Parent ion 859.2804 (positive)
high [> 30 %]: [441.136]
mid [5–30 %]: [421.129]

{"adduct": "[2M+Na]+", "formula": "C20H20F2N4O4", "instrument": "Bruker timsTOF Pro 2", "collision_energy": "20/40/60 eV combined", "ccs": "285.2"}
